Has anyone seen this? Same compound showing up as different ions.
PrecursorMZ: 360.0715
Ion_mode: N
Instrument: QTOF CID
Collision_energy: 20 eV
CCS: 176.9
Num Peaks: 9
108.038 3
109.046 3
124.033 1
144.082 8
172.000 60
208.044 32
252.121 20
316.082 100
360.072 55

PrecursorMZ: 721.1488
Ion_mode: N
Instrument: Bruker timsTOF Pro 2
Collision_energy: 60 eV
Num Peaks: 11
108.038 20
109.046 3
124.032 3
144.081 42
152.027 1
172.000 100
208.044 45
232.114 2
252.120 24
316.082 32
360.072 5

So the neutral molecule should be 361.0788 from 360.0715 as [M-H]-, 361.0780 from 721.1488 as [2M-H]-.
- MolecularFormula: C18H16FNO4S
- Fragment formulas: from the [M-H]- precursor, 316.082 C17H15FNO2S-; 208.044 C10H10NO2S-; 172.000 C7H5FO2S-; 144.082 C10H10N-; 108.038 C7H5F-
- Give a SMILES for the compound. Cc1cc(F)c(S(=O)(=O)N2CC3(CC3)c3ccccc32)cc1C(=O)O
- Which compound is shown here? 5-({1',2'-dihydrospiro[cyclopropane-1,3'-indol]-1'-yl}sulfonyl)-4-fluoro-2-methylbenzoic acid
